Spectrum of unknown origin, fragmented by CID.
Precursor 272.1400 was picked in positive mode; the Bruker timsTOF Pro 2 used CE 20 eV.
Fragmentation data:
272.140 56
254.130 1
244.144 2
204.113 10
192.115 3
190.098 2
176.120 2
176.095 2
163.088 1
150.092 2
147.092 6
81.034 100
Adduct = [M+H]+
Precursor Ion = C15H18N3O2+
Fragments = 204.113 C11H14N3O+, 147.092 C9H11N2+, 81.034 C5H5O+
Formula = C15H17N3O2
Rdbe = 9
Smiles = O=C1C(NCc2ccco2)CCCN1c1cccnc1
